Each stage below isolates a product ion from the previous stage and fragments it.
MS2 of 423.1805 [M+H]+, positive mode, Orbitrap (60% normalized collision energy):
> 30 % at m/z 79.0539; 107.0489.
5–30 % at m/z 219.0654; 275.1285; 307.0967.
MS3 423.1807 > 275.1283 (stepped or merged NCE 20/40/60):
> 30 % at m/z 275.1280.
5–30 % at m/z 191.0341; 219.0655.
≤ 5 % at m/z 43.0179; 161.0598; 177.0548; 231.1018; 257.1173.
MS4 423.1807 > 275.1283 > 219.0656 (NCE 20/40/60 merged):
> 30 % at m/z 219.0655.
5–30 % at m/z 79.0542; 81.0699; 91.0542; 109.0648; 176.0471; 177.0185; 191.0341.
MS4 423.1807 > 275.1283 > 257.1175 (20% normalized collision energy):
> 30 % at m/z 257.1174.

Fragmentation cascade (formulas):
C25H27O6+ -(C9H8O2)-> C16H19O4+ -(C4H8)-> C12H11O4+
C25H27O6+ -(C9H8O2)-> C16H19O4+ -(H2O)-> C16H17O3+
What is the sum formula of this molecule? C25H26O6. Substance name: 3-[(7S,8S)-5-hydroxy-2,2,7,8-tetramethyl-6-oxo-7,8-dihydropyrano[3,2-g]chromen-10-yl]-3-phenylpropanoic acid. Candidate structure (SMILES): CC1Oc2c(c(O)c3c(c2C(CC(=O)O)c2ccccc2)OC(C)(C)C=C3)C(=O)C1C.
